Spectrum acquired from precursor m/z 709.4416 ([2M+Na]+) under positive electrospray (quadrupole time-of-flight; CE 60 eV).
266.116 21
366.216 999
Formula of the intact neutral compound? C20H29N3O2
Peak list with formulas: 366.216 C20H29N3NaO2+
Suggested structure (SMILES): CN1CCN(C(=O)Cc2cccc(NC(=O)CC3CCCC3)c2)CC1
